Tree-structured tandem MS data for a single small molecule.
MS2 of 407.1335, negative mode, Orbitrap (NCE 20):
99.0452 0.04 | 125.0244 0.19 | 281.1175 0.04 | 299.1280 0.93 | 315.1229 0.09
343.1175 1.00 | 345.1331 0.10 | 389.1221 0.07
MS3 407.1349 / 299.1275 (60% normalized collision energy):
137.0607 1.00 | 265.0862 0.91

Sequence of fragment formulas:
C20H23O9-, minus C2H4O5 gives C18H19O4-
{"adduct": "[M-H]-", "formula": "C20H24O9", "np_class": "Terpenoids / Triterpenoids / Quassinoids", "name": "Eurycomanone", "smiles": "C=C1C(O)C2(O)OCC34C(CC5C(C)=CC(=O)C(O)C5(C)C23)OC(=O)C(O)C14O", "main_genus": "Eurycoma"}
